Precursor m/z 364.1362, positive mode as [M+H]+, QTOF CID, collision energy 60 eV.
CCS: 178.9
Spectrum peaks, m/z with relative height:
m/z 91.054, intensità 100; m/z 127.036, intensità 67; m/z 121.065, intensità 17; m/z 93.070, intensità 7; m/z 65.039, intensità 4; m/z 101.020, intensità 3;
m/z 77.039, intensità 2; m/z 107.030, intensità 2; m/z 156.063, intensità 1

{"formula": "C19H19F2NO4", "fragments": "127.036 C7H5F2+, 121.065 C8H9O+, 91.054 C7H7+", "diagnostic_ions": "91.054 = benzyl/tropylium; 77.039 = phenyl", "smiles": "COc1ccccc1CC(=O)N(CCC(=O)O)Cc1cccc(F)c1F"}
